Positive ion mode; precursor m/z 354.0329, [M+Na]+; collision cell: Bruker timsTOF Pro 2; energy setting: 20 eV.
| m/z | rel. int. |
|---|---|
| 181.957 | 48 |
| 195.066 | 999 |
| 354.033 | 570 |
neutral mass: 331.0434
formula: C17H14ClNO2S
fragments: 195.066 C11H10NNaO+; 181.957 C6H4ClNaOS+
smiles: Cc1oc(-c2ccccc2)nc1CS(=O)c1cccc(Cl)c1
name: 4-[(3-chlorobenzenesulfinyl)methyl]-5-methyl-2-phenyl-1,3-oxazole
